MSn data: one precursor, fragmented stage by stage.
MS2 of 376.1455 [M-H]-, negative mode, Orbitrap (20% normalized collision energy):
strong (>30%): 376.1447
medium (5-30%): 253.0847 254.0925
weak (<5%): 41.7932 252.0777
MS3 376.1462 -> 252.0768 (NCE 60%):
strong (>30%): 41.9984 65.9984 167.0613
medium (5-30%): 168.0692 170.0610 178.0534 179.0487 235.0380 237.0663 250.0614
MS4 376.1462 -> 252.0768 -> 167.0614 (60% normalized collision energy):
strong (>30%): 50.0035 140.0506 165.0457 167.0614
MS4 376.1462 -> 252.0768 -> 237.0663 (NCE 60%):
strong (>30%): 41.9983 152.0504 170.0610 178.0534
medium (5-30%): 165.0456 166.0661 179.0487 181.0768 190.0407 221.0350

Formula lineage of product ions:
C22H19FN3O2- -(C8H9F)-> C14H10N3O2- -(C3H3NO2)-> C11H7N2-
C22H19FN3O2- -(C8H9F)-> C14H10N3O2- -(HN)-> C14H9N2O2-
1. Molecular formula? C22H20FN3O2
2. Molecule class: Organic acids and derivatives > Carboxylic acids and derivatives > Amino acids, peptides, and analogues
3. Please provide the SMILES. Cc1[nH]c2ccccc2c1C1=C(NCCc2ccc(F)cc2)C(=O)N(C)C1=O
4. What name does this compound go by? IM-12
